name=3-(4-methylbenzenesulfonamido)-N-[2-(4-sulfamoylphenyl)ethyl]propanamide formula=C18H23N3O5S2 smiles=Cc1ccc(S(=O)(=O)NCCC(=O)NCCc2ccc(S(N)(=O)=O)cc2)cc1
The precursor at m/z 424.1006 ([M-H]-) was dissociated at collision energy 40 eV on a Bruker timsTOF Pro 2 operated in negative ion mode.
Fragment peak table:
170.0284   100, 241.0656   58, 182.0285   23, 78.9741   13, 199.0549   9, 155.0174   7, 118.0662   7
CCS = 193.7
